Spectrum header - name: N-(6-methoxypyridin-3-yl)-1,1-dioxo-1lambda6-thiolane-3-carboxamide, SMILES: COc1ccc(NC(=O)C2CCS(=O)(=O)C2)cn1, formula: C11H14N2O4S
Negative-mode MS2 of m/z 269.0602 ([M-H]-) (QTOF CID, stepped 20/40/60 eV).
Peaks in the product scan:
63.9614; 2 [O2S-]
90.9853; 28 [C2H3O2S-]
135.0196; 61 [C6H3N2O2-]
188.0587; 9 [C10H8N2O2-]
190.0738; 4 [C10H10N2O2-]
203.0821; 56 [C11H11N2O2-]
205.0986; 28 [C11H13N2O2-]
221.0378; 8 [C10H9N2O2S-]
254.0370; 11 [C10H10N2O4S-]
269.0596; 100 [C11H13N2O4S-]
CCS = 182.4
